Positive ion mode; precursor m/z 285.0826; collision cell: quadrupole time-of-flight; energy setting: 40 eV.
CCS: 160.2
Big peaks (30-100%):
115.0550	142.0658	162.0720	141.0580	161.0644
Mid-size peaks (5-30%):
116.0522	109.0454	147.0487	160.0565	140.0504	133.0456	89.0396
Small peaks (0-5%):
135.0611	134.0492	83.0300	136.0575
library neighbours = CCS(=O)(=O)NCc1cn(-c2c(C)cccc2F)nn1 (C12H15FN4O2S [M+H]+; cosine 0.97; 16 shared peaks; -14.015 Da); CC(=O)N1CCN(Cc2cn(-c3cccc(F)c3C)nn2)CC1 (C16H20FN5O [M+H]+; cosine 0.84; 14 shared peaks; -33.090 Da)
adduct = [M+H]+
neutral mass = 284.0743
candidate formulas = C12H17N2O2PS (+1.7 ppm), C11H19ClFO3P (+3.1 ppm), C11H13FN4O2S (+3.5 ppm), C6H11F3N8S (-9.2 ppm); 40 CHNOPSFCl formulas within 10 ppm
formula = C11H13FN4O2S
precursor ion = C11H14FN4O2S+
diagnostic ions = 109.0454 = fluorobenzyl
smiles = Cc1cccc(F)c1-n1cc(CNS(C)(=O)=O)nn1
